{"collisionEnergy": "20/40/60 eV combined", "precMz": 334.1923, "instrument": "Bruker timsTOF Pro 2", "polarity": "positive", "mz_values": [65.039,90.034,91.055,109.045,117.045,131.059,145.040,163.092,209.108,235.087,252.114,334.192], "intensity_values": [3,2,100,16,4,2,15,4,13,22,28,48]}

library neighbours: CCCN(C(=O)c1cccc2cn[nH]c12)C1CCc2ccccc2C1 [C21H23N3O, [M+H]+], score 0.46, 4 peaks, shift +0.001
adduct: [M+H]+
formula: C21H23N3O
diagnostic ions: 91.055 = benzyl/tropylium
smiles: O=C(c1cn2ccccc2n1)N(Cc1ccccc1)C1CCCCC1
